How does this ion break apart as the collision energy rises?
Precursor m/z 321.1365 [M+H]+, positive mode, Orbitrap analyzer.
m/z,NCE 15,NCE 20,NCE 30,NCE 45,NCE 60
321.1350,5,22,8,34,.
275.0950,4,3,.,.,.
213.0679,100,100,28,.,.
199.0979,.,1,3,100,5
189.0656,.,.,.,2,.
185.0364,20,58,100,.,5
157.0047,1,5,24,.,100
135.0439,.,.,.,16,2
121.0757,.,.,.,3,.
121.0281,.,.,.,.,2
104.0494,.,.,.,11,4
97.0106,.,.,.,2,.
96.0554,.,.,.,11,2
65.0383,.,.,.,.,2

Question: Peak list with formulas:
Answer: 213.0679 C11H14ClO2+; 185.0364 C9H10ClO2+; 135.0439 C8H7O2+; 104.0494 C7H6N+
Question: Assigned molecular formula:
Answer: C17H21ClN2O2
Question: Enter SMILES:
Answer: c1(CNCc2ccccn2)cc(Cl)c(OCC)c(OCC)c1
